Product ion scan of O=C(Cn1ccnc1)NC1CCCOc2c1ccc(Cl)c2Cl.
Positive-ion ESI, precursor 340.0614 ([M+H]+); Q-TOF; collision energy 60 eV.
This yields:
{"ms2": {"69.0455": 100, "81.0454": 20, "109.0402": 10, "115.0547": 12, "116.0622": 10, "117.0703": 5, "126.0667": 20, "127.0548": 11, "144.0574": 8, "145.0651": 55, "151.0315": 5, "158.9766": 19, "174.9717": 10, "179.0264": 5, "180.0338": 11}}
CCS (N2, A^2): 179.5
